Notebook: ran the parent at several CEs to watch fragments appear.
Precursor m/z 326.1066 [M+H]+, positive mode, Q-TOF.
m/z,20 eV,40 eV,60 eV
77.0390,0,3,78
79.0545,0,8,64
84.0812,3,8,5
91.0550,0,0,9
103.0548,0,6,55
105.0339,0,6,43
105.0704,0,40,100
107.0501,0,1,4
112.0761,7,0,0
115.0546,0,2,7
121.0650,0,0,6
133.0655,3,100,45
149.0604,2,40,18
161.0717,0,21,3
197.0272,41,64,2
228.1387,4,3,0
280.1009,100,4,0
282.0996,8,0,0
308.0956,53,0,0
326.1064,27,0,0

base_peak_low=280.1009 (C14H18NO3S+); base_peak_high=105.0704 (C8H9+)
Q: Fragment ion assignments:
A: 308.0956 C15H18NO4S+; 280.1009 C14H18NO3S+; 197.0272 C9H9O3S+; 133.0655 C9H9O+; 105.0704 C8H9+; 105.0339 C7H5O+; 103.0548 C8H7+; 79.0545 C6H7+
Q: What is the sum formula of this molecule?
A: C15H19NO5S
Q: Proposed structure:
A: O=C(O)C1CCCN(S(=O)(=O)c2ccc3c(c2)CCCO3)C1
